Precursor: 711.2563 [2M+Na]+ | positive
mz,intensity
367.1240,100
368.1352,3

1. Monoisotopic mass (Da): 344.1336
2. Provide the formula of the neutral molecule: C19H18F2N2O2
3. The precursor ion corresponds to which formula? C38H36F4N4NaO4+
4. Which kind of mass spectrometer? Bruker timsTOF Pro 2
5. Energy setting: 40 eV
6. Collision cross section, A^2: 261.1
